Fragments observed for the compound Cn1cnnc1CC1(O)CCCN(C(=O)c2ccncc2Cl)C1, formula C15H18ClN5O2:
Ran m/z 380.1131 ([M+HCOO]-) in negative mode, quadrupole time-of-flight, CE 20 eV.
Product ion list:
mass_to_charge:96.056 y:2 ann:C4H6N3-, mass_to_charge:201.067 y:100 ann:C11H9N2O2-, mass_to_charge:237.043 y:70 ann:C11H10ClN2O2-, mass_to_charge:238.042 y:3, mass_to_charge:318.109 y:4 ann:C15H17ClN5O-, mass_to_charge:334.083 y:4, mass_to_charge:334.108 y:10 ann:C15H17ClN5O2-, mass_to_charge:380.112 y:38
CCS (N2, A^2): 181.1
